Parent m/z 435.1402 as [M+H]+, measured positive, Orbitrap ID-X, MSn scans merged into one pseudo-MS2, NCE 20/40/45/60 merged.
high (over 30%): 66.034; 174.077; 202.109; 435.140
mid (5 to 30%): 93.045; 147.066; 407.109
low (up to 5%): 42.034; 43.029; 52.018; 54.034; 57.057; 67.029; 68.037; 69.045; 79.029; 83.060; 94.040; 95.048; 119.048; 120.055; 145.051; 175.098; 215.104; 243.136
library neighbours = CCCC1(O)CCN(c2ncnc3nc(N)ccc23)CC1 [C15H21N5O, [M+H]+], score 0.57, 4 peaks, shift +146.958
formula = C19H20F2N6O2S
smiles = CN(C1CN(c2ccc3nnc(C4CCC4)n3n2)C1)S(=O)(=O)c1cc(F)cc(F)c1
